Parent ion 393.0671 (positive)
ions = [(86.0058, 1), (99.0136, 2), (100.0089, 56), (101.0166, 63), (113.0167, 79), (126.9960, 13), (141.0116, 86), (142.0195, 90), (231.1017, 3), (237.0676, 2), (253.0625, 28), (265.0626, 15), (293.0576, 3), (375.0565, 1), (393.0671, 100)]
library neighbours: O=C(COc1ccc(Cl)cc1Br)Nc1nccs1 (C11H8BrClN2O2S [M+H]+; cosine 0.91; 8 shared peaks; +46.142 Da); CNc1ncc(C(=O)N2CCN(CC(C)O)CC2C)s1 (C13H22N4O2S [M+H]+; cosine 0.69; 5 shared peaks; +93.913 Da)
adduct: [M+H]+
formula: C18H17ClN2O4S
groups: amide; benzene ring; thiazole; aryl chloride
smiles: CCCCc1cc(=O)oc2cc(OCC(=O)Nc3nccs3)c(Cl)cc12
instrument: Orbitrap ID-X
collision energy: stepped or merged NCE 20/30
